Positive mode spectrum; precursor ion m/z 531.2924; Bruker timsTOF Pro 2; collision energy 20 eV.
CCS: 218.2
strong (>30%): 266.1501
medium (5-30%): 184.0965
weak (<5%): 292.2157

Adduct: [2M+H]+
Formula: C13H19N3O3
Groups: carboxylic acid; amide; pyrrolidine; imidazole
Smiles: Cc1nccn1CCCC(=O)N1CCC(C(=O)O)C1
